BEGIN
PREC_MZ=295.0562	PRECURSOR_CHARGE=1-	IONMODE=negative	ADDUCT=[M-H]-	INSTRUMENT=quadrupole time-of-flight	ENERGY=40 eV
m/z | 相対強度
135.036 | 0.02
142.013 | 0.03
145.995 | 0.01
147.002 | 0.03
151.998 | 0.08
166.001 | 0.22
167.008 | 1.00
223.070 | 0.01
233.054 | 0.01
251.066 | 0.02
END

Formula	C13H13FN2O3S
Smiles	O=C(O)C1CC(O)C(Nc2nc3cccc(F)c3s2)C1
